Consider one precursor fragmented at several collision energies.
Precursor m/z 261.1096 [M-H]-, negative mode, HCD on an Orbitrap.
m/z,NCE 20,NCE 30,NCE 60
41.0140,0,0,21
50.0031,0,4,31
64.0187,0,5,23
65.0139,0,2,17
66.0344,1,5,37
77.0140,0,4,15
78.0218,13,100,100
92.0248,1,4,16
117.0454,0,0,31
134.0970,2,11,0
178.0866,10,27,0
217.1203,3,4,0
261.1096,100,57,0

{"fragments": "66.0344 C4H4N-; 64.0187 C4H2N-", "formula": "C11H14N6O2", "smiles": "n12nnnc1ccc(N1CCCC(CC(=O)O)C1)n2"}
